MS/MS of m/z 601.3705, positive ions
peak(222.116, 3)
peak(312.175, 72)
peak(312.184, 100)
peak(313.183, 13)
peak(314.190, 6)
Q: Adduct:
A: [2M+Na]+
Q: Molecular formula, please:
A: C15H23N5O
Q: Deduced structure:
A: CC(C)(C)c1nnc(CN2CCCC(c3ccn[nH]3)C2)o1
Q: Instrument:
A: Bruker timsTOF Pro 2
Q: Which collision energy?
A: 20 eV
Q: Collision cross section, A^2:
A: 240.4
